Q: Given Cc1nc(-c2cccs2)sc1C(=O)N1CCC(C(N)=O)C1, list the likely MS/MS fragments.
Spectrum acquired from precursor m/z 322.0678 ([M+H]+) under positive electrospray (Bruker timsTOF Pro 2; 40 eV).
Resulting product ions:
<5% at m/z 70.9962 115.0873 124.0398.
5-30% at m/z 98.0610 110.0063 138.9676 182.0097 322.0696.
>30% at m/z 126.9677 179.9942 207.9889.
Collision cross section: 173.7
